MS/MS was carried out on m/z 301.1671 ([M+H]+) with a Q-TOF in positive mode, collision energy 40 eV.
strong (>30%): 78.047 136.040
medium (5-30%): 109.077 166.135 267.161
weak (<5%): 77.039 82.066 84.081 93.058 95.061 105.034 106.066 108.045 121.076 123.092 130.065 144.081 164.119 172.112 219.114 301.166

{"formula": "C16H20N4O2", "smiles": "Cn1nccc1C1CCN(Cc2ccccc2[N+](=O)[O-])CC1", "name": "4-(1-methyl-1H-pyrazol-5-yl)-1-[(2-nitrophenyl)methyl]piperidine"}
